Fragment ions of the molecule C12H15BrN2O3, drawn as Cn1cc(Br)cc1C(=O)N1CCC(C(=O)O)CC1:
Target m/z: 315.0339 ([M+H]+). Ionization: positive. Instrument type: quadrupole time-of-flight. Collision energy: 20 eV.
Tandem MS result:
+++ [>30%] | 185.9556
++ [5-30%] | 112.0762	156.0664	315.0338
CCS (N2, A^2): 163.3
